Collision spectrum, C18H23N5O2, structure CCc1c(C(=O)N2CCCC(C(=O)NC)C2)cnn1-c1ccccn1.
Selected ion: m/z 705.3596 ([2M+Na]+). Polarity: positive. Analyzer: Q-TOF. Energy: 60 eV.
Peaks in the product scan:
364.1745[100] = C18H23N5NaO2+ / 224.1371[25] / 201.0888[22] / 200.0828[19] = C11H10N3O+
Collision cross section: 254.3
